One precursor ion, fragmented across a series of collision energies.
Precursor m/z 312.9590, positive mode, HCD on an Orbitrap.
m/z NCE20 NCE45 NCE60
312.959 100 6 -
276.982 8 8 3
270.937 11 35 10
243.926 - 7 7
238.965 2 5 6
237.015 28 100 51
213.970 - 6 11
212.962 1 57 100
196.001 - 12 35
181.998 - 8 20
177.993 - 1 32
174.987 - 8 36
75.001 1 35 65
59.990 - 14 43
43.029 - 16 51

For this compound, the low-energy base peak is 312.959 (C8H5ClF3N4S2+) and the high-energy base peak is 212.962 (C6H3ClF3NS+).
1. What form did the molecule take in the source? [M+H]+
2. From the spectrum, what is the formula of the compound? C8H4ClF3N4S2
3. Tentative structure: Nc1nnc(Sc2ncc(C(F)(F)F)cc2Cl)s1
